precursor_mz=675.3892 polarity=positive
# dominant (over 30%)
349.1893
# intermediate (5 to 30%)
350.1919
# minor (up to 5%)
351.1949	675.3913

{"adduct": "[2M+Na]+", "formula": "C20H26N2O2", "instrument": "Bruker timsTOF Pro 2", "collision_energy": "20/40/60 eV combined", "ccs": "274.3"}
